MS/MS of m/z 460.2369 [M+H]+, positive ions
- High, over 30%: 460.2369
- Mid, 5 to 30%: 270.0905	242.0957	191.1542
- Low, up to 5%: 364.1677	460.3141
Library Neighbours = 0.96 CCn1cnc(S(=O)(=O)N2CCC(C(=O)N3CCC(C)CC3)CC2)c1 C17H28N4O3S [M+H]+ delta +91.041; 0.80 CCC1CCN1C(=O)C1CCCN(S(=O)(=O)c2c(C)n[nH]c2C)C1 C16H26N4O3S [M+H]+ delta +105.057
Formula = C23H33N5O3S
Fragments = 364.1677 C18H26N3O3S+; 270.0905 C11H16N3O3S+; 242.0957 C10H16N3O2S+; 191.1542 C12H19N2+
Rdbe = 10
Name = 1-(2,5-DIMETHYLPHENYL)-4-{1-[(1-ETHYL-1H-IMIDAZOL-4-YL)SULFONYL]PIPERIDINE-4-CARBONYL}PIPERAZINE
Smiles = CCn1cnc(S(=O)(=O)N2CCC(C(=O)N3CCN(c4cc(C)ccc4C)CC3)CC2)c1
Instrument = Orbitrap ID-X
Collision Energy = NCE 20
